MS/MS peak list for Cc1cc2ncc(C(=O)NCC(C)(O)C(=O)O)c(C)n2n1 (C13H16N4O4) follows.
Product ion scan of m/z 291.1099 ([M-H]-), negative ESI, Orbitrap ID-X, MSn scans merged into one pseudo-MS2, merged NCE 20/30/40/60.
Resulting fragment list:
41.9984=40 <CNO->
65.0144=4
66.0348=5 <C4H4N->
70.0298=19 <C3H4NO->
78.0349=3
96.0568=5
98.0247=11 <C4H4NO2->
103.0428=2
106.0412=4
116.0507=6
118.0506=3 <C4H8NO3->
131.0489=5 <C7H5N3->
132.0568=2 <C7H6N3->
146.0724=100 <C8H8N3->
189.0780=5 <C9H9N4O->
203.0938=14 <C10H11N4O->
245.1043=10 <C12H13N4O2->
291.1108=42 <C13H15N4O4->
